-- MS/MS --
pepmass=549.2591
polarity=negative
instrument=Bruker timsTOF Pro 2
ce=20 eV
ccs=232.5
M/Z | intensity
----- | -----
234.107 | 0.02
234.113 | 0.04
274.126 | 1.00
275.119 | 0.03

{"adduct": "[2M-H]-", "formula": "C13H19F2NO3", "precursor_ion": "C26H37F4N2O6-", "fragments": "274.126 C13H18F2NO3-"}
